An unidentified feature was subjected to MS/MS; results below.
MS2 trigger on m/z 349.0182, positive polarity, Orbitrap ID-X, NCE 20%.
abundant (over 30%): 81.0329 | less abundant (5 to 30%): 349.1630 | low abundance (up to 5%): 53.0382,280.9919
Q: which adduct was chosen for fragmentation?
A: [M+H]+
Q: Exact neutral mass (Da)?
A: 348.0110
Q: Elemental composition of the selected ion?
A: C15H14BrN2O3+
Q: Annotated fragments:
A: 81.0329 C5H5O+
Q: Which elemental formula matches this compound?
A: C15H13BrN2O3
Q: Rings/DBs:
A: 10
Q: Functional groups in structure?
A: imide; secondary amine; benzene ring; furan; aryl bromide
Q: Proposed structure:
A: O=C1CC(NCc2ccco2)C(=O)N1c1ccc(Br)cc1
